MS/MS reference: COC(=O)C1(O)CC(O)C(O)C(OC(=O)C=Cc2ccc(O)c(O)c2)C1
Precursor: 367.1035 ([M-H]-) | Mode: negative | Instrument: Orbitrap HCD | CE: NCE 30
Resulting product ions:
high: m/z 161.0246
mid: m/z 135.0452, 367.1053
low: m/z 173.0452
